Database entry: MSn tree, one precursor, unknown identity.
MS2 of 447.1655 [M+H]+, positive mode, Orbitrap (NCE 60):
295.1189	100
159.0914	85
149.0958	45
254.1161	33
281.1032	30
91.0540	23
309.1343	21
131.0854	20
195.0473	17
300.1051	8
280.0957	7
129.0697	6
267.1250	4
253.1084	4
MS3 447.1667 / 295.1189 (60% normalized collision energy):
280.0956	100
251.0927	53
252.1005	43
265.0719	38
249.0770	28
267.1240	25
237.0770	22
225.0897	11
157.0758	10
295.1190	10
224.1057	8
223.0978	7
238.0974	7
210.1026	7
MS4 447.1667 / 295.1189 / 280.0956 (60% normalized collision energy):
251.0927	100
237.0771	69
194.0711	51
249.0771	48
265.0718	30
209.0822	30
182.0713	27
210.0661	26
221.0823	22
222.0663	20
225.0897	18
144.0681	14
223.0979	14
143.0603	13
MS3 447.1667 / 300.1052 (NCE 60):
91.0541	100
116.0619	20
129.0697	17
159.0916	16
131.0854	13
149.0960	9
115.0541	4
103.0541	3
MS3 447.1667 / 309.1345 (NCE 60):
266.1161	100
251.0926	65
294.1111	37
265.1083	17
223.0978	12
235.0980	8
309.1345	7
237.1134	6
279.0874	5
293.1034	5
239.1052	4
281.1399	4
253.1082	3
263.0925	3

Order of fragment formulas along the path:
C24H23N4O5+, minus C8H8O3 gives C16H15N4O2+, minus CH3 gives C15H12N4O2+
C24H23N4O5+, minus C7H6O3 gives C17H17N4O2+
Provide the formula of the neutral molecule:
C24H22N4O5
What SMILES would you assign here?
COc1ccc2nc(-c3ccc(C)c(NC(=O)C(C)Oc4ccc5c(c4)OCO5)c3)cn2n1
